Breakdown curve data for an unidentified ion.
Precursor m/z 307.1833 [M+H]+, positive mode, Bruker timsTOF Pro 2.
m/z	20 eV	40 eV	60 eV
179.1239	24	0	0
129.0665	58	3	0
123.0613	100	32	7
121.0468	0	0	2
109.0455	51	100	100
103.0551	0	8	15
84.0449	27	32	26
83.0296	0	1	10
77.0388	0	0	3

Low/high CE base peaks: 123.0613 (C8H8F+) / 109.0455 (C7H6F+).
- What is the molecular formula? C17H23FN2O2
- Please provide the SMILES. c1(C(CC(C)(C)C)NC(=O)C2CCC(=O)N2)ccc(F)cc1
